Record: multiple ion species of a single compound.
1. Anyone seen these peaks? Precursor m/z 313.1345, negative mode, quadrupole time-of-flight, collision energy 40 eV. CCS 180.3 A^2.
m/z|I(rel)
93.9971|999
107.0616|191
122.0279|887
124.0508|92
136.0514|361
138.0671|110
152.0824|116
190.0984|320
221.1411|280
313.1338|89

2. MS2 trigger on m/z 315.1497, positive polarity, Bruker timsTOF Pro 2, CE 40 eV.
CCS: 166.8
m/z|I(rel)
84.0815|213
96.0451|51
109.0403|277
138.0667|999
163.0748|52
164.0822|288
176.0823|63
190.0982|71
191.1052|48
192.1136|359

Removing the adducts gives 314.1418 from 313.1345 as [M-H]-; 314.1424 from 315.1497 as [M+H]+.
FORMULA: C13H22N4O3S
FRAGMENTS: from the [M-H]- precursor, 221.1411 C11H17N4O-, 190.0984 C10H12N3O-, 136.0514 C6H6N3O-, 122.0279 C3H8NO2S-, 93.9971 CH4NO2S-
SMILES: O=S(=O)(CC)N(C)C1CCN(c2nc(C)cc(=O)[nH]2)CC1
NAME: N-methyl-N-[1-(4-methyl-6-oxo-1,6-dihydropyrimidin-2-yl)piperidin-4-yl]ethane-1-sulfonamide
